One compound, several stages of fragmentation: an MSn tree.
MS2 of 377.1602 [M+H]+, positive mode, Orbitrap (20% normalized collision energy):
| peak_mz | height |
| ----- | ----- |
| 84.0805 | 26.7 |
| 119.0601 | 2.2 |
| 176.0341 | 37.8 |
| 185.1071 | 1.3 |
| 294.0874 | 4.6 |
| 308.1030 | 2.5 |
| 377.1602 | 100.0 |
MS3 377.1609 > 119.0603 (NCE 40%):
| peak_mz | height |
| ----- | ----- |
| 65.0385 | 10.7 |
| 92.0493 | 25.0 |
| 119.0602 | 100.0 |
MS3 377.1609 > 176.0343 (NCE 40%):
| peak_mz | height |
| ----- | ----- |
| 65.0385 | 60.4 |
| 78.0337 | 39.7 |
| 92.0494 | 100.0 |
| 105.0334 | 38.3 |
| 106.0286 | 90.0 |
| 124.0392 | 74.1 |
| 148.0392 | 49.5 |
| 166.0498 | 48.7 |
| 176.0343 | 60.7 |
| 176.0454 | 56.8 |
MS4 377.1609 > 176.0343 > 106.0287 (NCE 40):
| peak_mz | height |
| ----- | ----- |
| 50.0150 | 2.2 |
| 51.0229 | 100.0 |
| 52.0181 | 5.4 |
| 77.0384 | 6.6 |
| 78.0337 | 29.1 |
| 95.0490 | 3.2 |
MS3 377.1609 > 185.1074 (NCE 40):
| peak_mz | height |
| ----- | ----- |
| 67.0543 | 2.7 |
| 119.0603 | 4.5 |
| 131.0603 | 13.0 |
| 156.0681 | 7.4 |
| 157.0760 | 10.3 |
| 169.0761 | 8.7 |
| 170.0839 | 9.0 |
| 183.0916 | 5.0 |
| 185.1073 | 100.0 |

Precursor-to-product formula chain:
C21H21N4O3+ -(C14H14N2O3)-> C7H7N2+
C21H21N4O3+ -(C12H15N3)-> C9H6NO3+ -(C3H2O2)-> C6H4NO+
C21H21N4O3+ -(C9H8N2O3)-> C12H13N2+
What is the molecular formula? C21H20N4O3
Translate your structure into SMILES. O=C1COc2ccc(C(=O)N3CCCCC3c3nc4ccccc4[nH]3)cc2N1
